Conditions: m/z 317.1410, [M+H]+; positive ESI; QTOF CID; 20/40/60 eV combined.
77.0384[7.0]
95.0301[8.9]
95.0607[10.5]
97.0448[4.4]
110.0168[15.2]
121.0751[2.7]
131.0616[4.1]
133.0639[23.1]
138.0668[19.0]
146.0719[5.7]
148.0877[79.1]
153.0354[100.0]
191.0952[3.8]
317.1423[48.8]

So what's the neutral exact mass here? 316.1336. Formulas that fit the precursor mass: C16H17FN4O2 (+0.5 ppm), C9H17FN10S (-1.6 ppm), C13H18F2N4O3 (-3.1 ppm); 45 CHNOPSFCl formulas within 10 ppm. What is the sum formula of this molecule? C16H17FN4O2. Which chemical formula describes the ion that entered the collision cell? C16H18FN4O2+. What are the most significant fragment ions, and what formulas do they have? 153.0354 C8H6FO2+, 97.0448 C6H6F+, 95.0301 C6H4F+, 77.0384 C6H5+. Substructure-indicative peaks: 77.0384 = phenyl. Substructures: amide; methoxy; benzene ring; pyrrolidine; aryl fluoride. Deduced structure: COc1ccc(C(=O)N2CCCC2c2ccc(N)nn2)c(F)c1.
